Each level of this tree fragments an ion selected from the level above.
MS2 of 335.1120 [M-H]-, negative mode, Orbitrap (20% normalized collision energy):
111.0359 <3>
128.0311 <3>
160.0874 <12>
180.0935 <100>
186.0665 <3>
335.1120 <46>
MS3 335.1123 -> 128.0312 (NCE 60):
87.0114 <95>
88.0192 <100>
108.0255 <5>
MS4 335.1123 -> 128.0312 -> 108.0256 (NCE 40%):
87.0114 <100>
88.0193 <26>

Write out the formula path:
C16H14F3N4O- -(C10H10FN3O)-> C6H4F2N- -(FH)-> C6H3FN-
Best-fit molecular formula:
C16H15F3N4O
Please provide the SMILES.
O=C(Nc1cc(F)cc(F)c1)N1CCN(c2ncccc2F)CC1
